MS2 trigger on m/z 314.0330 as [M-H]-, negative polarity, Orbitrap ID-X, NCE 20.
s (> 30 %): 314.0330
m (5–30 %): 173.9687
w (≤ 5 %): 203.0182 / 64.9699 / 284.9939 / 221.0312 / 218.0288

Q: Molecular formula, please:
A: C13H14FNO3S2
Q: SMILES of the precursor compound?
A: CCOc1ccc(S(=O)(=O)NCc2ccsc2)cc1F
